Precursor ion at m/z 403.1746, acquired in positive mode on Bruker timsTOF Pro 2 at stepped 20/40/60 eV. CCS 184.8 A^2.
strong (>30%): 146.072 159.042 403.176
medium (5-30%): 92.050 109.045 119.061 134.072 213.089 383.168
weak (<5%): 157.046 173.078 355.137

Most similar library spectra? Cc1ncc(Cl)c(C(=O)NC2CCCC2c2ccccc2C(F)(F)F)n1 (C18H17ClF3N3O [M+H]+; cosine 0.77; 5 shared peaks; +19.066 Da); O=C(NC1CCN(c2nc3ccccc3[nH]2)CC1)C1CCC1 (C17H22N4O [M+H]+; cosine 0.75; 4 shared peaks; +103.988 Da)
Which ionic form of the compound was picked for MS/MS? [M+H]+
Which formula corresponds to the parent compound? C21H21F3N4O
2D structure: C(NC(=O)Cn1ncc2cc(C)cnc21)C1(c2cccc(C(F)(F)F)c2)CCC1
